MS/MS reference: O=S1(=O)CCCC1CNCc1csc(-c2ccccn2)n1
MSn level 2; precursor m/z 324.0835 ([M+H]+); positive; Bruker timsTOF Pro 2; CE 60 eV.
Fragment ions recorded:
strong (>30%): 105.046 175.033
medium (5-30%): 70.996 131.062 78.035
Collision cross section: 166.6
